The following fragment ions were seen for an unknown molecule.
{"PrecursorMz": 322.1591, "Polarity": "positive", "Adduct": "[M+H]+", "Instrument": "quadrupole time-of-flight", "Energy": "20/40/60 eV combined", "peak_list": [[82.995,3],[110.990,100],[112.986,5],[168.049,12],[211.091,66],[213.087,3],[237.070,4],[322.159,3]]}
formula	C16H23N3O2S
smiles	O=C(NCC1CCC1)N1CCCN(C(=O)c2cccs2)CC1
name	N-(cyclobutylmethyl)-4-(thiophene-2-carbonyl)-1,4-diazepane-1-carboxamide
